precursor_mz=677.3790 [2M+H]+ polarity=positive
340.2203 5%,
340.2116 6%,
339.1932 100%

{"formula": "C18H22N6O", "fragments": "339.1932 C18H23N6O+", "instrument": "Bruker timsTOF Pro 2", "collision_energy": "40 eV", "ccs": "251.4"}
